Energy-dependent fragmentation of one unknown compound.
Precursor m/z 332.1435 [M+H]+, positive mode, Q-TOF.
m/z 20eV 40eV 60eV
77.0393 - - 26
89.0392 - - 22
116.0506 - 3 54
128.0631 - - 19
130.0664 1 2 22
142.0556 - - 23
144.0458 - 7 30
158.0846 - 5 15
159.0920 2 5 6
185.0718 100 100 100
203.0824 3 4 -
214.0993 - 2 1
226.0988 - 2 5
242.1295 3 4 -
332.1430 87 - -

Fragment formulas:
185.0718 C11H9N2O+, 158.0846 C10H10N2+, 77.0393 C6H5+
What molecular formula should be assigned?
C17H21N3O2S
Annotated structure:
Cc1nn(-c2ccccc2)cc1C(=O)N1CC(C)S(=O)C(C)C1
